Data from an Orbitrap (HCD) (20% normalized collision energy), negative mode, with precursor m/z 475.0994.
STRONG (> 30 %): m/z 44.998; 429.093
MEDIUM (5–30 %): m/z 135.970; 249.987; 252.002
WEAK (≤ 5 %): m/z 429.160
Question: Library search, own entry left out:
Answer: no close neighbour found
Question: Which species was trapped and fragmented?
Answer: [M+HCOO]-
Question: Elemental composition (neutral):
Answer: C20H23BrN4O2
Question: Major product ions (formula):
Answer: 429.093 C20H22BrN4O2-; 252.002 C11H11BrNO-; 249.987 C11H9BrNO-
Question: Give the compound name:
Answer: 1-(4-bromobenzoyl)-N-({5H,6H,7H,8H-imidazo[1,2-a]pyridin-3-yl}methyl)pyrrolidine-2-carboxamide
Question: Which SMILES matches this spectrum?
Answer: Brc1ccc(C(=O)N2CCCC2C(=O)NCc2cnc3n2CCCC3)cc1
